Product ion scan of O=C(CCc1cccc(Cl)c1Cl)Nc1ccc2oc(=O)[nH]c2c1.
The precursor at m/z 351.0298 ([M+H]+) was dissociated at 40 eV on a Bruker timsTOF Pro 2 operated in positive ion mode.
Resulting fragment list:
strong (>30%): 172.9928 [C8H7Cl2+] 151.0508 [C7H7N2O2+] 137.0159 [C8H6Cl+] 108.0449 [C6H6NO+]
medium (5-30%): 158.9771 [C7H5Cl2+] 149.0364 107.0610 [C6H7N2+] 102.0467 [C8H6+] 80.0503
weak (<5%): 134.0243 [C7H4NO2+] 101.0392 [C8H5+]
CCS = 177.8
